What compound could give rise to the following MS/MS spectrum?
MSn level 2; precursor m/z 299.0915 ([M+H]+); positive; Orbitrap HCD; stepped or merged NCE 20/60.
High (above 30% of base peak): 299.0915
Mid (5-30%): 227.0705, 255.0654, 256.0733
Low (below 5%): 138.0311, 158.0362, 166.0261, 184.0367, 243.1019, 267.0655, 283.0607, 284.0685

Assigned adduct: [M+H]+. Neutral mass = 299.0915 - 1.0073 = 298.0842 Da.
Entry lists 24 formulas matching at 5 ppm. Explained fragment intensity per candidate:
C8H16FN4O5P 0.0 ppm, 100%
C17H14O5 +0.3 ppm, 100%
C9H16ClFN4O4 -0.6 ppm, 88%
C15H16F2O2S +1.1 ppm, 100%
C11H15N4O4P +3.8 ppm, 69%
Tie-break: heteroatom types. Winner C17H14O5 (+0.3 ppm, RDBE 11); runner-up C15H16F2O2S needs more element kinds.
Fragment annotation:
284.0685 C16H12O5+, loss of a methyl radical (CH3)
283.0607 C16H11O5+, loss of CH4
256.0733 C15H12O4+, loss of C2H3O
255.0654 C15H11O4+, loss of C2H4O
227.0705 C14H11O3+, loss of C3H4O2
Identified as COc1ccc(-c2coc3cc(OC)cc(O)c3c2=O)cc1 (molecular formula C17H14O5).
Is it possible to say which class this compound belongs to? Phenylpropanoids and polyketides > Isoflavonoids
